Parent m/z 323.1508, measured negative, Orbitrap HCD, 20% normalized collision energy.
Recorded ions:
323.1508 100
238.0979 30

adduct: [M-H]-
formula: C18H20N4O2
fragments: 238.0979 C14H12N3O-
smiles: n1cccc(C(=O)N2CCc3cc(NC(=O)CC(C)N)ccc32)c1
